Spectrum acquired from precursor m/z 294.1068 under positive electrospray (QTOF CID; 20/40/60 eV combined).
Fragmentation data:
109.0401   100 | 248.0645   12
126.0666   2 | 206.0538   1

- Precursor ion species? [M+H]+
- Monoisotopic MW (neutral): 293.0987
- What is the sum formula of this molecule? C11H14F3N3O3
- Report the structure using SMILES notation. CCOC(=O)CC(NC(=O)c1ccn(C)n1)C(F)(F)F
